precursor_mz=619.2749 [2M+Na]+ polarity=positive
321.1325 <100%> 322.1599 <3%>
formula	C16H18N4O2
instrument	Bruker timsTOF Pro 2
collision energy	20 eV
ccs	246.1
